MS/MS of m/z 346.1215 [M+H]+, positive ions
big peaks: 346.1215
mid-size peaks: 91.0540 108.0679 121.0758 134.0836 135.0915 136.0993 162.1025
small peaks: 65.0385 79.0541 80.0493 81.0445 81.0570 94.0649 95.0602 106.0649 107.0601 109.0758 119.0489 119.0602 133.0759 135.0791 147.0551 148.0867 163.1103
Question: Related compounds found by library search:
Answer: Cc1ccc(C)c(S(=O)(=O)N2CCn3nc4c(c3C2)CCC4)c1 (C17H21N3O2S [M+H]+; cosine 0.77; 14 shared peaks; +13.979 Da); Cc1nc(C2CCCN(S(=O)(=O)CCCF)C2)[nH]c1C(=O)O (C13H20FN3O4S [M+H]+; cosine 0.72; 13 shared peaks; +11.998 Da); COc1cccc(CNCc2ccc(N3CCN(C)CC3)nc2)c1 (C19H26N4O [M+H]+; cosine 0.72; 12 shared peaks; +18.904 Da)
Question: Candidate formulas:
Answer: C15H21FNO5P (+0.2 ppm), C12H26Cl2N3O2P (+0.7 ppm), C13H23F3NO2PS (+0.9 ppm), C17H19N3O3S (-1.4 ppm), C12H22F2NO6P (-3.1 ppm); 36 CHNOPSFCl formulas within 5 ppm
Question: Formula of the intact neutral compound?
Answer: C17H19N3O3S
Question: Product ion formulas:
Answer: 162.1025 C9H12N3+, 136.0993 C8H12N2+, 135.0915 C8H11N2+, 134.0836 C8H10N2+, 121.0758 C7H9N2+, 108.0679 C6H8N2+, 107.0601 C6H7N2+, 91.0540 C7H7+
Question: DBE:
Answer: 10
Question: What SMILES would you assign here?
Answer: CC(=O)c1ccc(S(=O)(=O)N2CCn3nc(C4CC4)cc3C2)cc1
Question: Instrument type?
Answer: Orbitrap ID-X, MSn scans merged into one pseudo-MS2
Question: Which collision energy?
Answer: stepped or merged NCE 15/20/40/45/60
